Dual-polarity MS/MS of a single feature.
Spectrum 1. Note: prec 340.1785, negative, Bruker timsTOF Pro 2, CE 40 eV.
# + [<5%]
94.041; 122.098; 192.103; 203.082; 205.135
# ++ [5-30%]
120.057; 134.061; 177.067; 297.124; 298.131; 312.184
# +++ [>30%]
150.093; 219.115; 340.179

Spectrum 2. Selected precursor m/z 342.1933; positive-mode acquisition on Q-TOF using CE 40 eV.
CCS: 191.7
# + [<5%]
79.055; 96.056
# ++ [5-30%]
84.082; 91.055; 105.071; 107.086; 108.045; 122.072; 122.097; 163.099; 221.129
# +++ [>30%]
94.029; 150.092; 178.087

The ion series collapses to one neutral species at 341.1858 from 340.1785 as [M-H]-; 341.1860 from 342.1933 as [M+H]+.
Suggest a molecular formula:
C18H23N5O2
What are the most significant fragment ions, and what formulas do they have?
from the [M+H]+ precursor, 221.129 C12H17N2O2+, 178.087 C10H12NO2+, 150.092 C9H12NO+, 108.045 C6H6NO+, 94.029 C5H4NO+
Structure, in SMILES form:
CC(C)Cc1cc(C(=O)N2CCN(c3ncccn3)CC2)cc(O)n1
